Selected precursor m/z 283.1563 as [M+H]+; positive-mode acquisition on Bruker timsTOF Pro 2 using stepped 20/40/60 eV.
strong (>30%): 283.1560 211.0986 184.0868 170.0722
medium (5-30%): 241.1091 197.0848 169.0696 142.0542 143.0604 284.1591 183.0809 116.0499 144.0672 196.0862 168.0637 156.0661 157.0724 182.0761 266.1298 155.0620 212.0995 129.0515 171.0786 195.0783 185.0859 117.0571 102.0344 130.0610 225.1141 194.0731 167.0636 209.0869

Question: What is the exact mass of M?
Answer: 282.1481
Question: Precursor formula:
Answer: C16H19N4O+
Question: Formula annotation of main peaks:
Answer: 241.1091 C13H13N4O+; 211.0986 C12H11N4+; 197.0848 C11H9N4+; 184.0868 C11H10N3+; 170.0722 C10H8N3+; 144.0672 C9H8N2+; 143.0604 C9H7N2+; 142.0542 C9H6N2+
Question: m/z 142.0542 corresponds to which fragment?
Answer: C9H6N2+
Question: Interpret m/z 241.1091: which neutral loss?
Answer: C3H6
Question: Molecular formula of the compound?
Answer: C16H18N4O
Question: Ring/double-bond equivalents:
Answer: 10
Question: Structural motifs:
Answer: aniline nitrogen; nitrile; benzene ring; pyrazole
Question: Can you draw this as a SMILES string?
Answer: CC1COCCN(c2cccc(-n3cccn3)c2C#N)C1
